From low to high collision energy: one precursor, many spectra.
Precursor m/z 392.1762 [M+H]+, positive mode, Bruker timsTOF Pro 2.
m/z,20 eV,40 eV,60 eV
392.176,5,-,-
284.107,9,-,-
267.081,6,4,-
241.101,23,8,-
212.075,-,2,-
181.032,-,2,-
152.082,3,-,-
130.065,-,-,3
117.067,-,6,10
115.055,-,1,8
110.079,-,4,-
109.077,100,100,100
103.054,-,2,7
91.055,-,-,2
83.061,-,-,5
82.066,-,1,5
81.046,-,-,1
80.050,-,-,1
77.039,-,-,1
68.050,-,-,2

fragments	241.101 C11H17N2O2S+; 109.077 C6H9N2+
formula	C18H25N5O3S
smiles	CC(NC(=O)N1CCc2c(cccc2S(=O)(=O)N(C)C)C1)c1ccn(C)n1
